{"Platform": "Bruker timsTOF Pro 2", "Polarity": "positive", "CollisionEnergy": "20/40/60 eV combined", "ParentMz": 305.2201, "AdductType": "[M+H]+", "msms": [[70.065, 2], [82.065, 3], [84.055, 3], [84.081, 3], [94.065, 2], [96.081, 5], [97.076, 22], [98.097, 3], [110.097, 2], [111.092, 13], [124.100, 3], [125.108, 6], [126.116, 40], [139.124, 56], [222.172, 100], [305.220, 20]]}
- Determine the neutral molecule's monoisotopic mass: 304.2124
- Formula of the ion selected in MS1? C14H25N8+
- Key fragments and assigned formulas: 222.172 C11H20N5+, 139.124 C8H15N2+, 126.116 C7H14N2+, 125.108 C7H13N2+, 111.092 C6H11N2+
- Which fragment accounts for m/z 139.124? C8H15N2+
- Single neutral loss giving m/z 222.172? C3H5N3
- State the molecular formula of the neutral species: C14H24N8
- Equivalents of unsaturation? 7
- Notes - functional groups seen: tertiary amine; piperazine
- Enter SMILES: CC1CN(Cc2ncnn2C)CC(C)N1Cc1ncnn1C
